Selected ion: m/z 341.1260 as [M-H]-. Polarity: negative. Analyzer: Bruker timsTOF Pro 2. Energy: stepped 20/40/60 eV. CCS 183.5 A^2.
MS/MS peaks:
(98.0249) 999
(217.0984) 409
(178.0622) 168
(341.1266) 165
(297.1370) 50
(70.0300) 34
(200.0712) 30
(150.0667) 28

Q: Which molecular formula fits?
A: C17H18N4O4
Q: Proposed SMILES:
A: Cc1ccc(N2CC(C(=O)Nc3ccn(CC(=O)O)n3)CC2=O)cc1
Q: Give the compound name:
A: 2-{3-[1-(4-methylphenyl)-5-oxopyrrolidine-3-amido]-1H-pyrazol-1-yl}acetic acid
